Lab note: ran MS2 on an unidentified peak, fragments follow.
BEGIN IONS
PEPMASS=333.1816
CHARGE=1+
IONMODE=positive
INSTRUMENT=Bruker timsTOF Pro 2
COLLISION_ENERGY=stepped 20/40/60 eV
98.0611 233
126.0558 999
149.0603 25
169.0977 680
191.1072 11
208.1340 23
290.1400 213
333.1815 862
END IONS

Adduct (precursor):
[M+H]+
Exact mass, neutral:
332.1736
Note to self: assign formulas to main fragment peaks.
290.1400 C16H20NO4+; 169.0977 C8H13N2O2+; 126.0558 C6H8NO2+; 98.0611 C5H8NO+
Identify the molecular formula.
C18H24N2O4
In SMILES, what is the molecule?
CN1CC(C(=O)NCCOc2cccc3c2OC(C)(C)C3)CC1=O
